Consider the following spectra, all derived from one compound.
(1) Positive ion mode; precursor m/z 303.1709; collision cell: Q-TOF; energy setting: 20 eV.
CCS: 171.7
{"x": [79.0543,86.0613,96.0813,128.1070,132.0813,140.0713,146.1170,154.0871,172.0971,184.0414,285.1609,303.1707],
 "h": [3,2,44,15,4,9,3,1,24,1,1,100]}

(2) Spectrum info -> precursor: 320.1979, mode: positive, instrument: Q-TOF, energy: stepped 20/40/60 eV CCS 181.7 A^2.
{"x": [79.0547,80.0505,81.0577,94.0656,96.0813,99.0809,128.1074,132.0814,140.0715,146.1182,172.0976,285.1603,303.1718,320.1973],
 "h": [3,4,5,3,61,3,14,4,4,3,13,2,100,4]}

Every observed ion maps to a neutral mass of 319.1902 from 303.1709 as [M+H-NH3]+; 319.1906 from 320.1979 as [M+H]+.
Q: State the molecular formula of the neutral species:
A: C17H25N3O3
Q: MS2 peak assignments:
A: from the [M+H]+ precursor, 303.1718 C17H23N2O3+; 172.0976 C8H14NO3+; 128.1074 C7H14NO+; 96.0813 C6H10N+; 81.0577 C5H7N+
Q: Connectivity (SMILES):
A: COCC1(O)CCN(C(=O)NC2Cc3ccccc3C2N)CC1
Q: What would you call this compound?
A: N-[(1R,2R)-1-amino-2,3-dihydro-1H-inden-2-yl]-4-hydroxy-4-(methoxymethyl)piperidine-1-carboxamide
